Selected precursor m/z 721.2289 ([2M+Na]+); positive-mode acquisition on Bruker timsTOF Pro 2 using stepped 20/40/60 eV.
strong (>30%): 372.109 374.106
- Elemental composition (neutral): C17H20ClN3O3
